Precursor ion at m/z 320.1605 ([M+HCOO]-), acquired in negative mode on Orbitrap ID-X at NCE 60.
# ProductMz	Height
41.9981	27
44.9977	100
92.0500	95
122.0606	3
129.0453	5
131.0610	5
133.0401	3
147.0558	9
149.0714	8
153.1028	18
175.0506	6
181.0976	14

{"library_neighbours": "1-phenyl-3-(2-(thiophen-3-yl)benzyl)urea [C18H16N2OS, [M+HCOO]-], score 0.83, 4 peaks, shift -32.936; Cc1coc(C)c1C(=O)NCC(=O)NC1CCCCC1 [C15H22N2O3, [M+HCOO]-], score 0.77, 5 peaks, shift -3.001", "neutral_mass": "275.1634", "formula": "C15H21N3O2", "fragments": "181.0976 C9H13N2O2-; 153.1028 C8H13N2O-; 147.0558 C8H7N2O-; 92.0500 C6H6N-; 41.9981 CNO-", "diagnostic_ions": "41.9981 = cyanate", "rdbe": "7", "groups": "amide, pyridine", "smiles": "c1(C)ncccc1C(=O)NCC(=O)NC1CCCCC1"}
